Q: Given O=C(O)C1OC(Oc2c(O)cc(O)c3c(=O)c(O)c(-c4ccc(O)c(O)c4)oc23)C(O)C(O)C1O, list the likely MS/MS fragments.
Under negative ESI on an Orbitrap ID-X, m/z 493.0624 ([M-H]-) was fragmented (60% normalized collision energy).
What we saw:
**> 30 %** 139.003; 166.998; 194.992; 317.029
**5–30 %** 111.008; 121.029; 149.023; 165.990; 199.039; 208.000; 227.034; 231.029; 243.029; 245.044; 271.024; 299.019
